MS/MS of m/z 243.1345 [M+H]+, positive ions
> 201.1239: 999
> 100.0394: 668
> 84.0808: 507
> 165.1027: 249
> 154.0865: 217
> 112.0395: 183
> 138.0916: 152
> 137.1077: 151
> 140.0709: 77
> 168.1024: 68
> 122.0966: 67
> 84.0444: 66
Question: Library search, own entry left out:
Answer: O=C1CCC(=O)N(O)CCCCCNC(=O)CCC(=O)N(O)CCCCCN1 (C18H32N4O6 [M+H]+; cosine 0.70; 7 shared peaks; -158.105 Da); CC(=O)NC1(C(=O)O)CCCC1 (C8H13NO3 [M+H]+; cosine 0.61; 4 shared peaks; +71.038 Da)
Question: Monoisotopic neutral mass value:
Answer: 242.1267
Question: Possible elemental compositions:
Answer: C11H18N2O4 (+2.3 ppm), C9H20F2N2OS (+3.2 ppm), C14H17F3 (-4.2 ppm); 5 CHNOPSFCl formulas within 5 ppm
Question: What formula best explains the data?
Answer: C11H18N2O4
Question: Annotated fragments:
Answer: 201.1239 C9H17N2O3+, 100.0394 C4H6NO2+, 84.0808 C5H10N+
Question: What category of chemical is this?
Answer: Carboxylic acid derivatives
Question: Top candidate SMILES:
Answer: CC(=O)N(O)CCCCCN1C(=O)CCC1=O
Question: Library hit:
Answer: UNII-73HDP58ZFK
Question: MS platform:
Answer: Orbitrap ID-X
Question: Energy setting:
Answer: NCE 30%
